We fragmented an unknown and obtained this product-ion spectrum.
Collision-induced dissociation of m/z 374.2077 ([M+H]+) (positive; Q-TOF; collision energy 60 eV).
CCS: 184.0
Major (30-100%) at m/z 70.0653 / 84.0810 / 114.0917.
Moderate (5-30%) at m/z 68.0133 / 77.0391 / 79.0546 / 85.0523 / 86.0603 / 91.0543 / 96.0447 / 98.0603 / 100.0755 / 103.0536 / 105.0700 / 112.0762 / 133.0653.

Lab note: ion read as [M+H]+, so M = 374.2077 - 1.0073 = 373.2004 Da.
Candidates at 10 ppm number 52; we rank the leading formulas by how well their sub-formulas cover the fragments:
C20H27N3O4 +0.7 ppm, 100%
C13H27N9O2S -1.1 ppm, 100%
C17H28FN3O5 -2.3 ppm, 100%
C15H28ClN7O2 +3.0 ppm, 100%
C14H28N7O3P +3.5 ppm, 100%
Tie-break: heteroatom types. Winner C20H27N3O4 (+0.7 ppm, RDBE 9); runner-up C13H27N9O2S needs more element kinds.
Fragment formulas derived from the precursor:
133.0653 C9H9O+, loss of C11H19N3O3
114.0917 C6H12NO+, loss of C14H16N2O3
112.0762 C6H10NO+, loss of C14H18N2O3
105.0700 C8H9+, loss of C12H19N3O4
86.0603 C4H8NO+, loss of C16H20N2O3
84.0810 C5H10N+, loss of C15H18N2O4
70.0653 C4H8N+, loss of C16H20N2O4
Fragment-to-structure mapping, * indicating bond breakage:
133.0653 *CCOc1cccc(C*)c1
114.0917 *CCN1CCOCC1
86.0603 *N1CCOCC1
The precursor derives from 3-ethyl-5-methyl-N-({3-[2-(morpholin-4-yl)ethoxy]phenyl}methyl)-1,2-oxazole-4-carboxamide (C20H27N3O4), SMILES CCc1noc(C)c1C(=O)NCc1cccc(OCCN2CCOCC2)c1.
